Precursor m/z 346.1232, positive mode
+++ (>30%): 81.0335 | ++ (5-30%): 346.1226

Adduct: [M+H]+
Neutral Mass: 345.1147
Formula: C17H19N3O3S
Fragments: 81.0335 C5H5O+
Smiles: c1coc(Cn2c(SCC3CCOCC3)nnc2-c2ccco2)c1
Instrument: Bruker timsTOF Pro 2
Collision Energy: stepped 20/40/60 eV
Ccs: 181.4
